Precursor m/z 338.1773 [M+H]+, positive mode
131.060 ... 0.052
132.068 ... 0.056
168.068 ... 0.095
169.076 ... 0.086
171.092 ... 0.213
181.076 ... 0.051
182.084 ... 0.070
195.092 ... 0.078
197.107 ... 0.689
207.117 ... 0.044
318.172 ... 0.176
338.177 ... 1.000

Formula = C19H20FN5
Fragments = 318.172 C19H20N5+, 197.107 C13H13N2+, 195.092 C13H11N2+, 171.092 C11H11N2+, 169.076 C11H9N2+
Neutral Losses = FH (hydrogen fluoride) to 318.172
Smiles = CCc1ncnc(N2CCC(c3ccc4cccnc4n3)CC2)c1F
Instrument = Orbitrap ID-X
Collision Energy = NCE 20/45/60 merged
